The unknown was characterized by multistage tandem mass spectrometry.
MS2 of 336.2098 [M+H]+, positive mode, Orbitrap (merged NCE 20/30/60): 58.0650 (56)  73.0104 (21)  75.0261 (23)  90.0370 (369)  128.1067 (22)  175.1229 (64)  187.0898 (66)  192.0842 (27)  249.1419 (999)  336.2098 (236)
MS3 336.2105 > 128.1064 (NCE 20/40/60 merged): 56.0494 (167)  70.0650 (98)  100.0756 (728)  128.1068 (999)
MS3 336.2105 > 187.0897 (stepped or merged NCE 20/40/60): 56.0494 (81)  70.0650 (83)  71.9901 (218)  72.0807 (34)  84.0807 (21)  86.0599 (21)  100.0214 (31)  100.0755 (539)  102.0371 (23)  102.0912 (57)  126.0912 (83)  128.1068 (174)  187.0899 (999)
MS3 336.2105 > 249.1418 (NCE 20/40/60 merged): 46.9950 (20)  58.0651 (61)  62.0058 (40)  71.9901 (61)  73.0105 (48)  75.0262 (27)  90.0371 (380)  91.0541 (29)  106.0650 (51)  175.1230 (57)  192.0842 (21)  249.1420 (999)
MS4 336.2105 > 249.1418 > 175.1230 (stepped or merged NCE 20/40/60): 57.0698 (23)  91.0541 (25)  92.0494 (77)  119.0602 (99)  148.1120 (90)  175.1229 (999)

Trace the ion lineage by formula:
C18H30N3OS+ -(C11H16N2S)-> C7H14NO+
C18H30N3OS+ -(C10H15N)-> C8H15N2OS+
C18H30N3OS+ -(C4H9NO)-> C14H21N2S+
Elemental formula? C18H29N3OS. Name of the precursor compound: 1-(4-butylphenyl)-3-[3-(morpholin-4-yl)propyl]thiourea. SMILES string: CCCCc1ccc(NC(=S)NCCCN2CCOCC2)cc1.
